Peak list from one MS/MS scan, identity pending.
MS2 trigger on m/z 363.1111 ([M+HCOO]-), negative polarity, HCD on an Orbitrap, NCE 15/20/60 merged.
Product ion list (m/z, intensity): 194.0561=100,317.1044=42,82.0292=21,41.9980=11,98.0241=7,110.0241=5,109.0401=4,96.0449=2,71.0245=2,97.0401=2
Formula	C15H15FN4O3
Smiles	Cc1noc(CNC(=O)C2CC(=O)N(c3ccc(F)cc3)C2)n1
